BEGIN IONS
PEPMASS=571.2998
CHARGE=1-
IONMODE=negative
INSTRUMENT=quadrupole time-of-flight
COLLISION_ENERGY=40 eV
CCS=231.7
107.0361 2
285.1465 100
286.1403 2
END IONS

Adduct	[2M-H]-
Formula	C14H18N6O
Fragments	285.1465 C14H17N6O-
Rdbe	9
Smiles	CCn1cc(C2OCCC2CNc2[nH]ncc2C#N)cn1
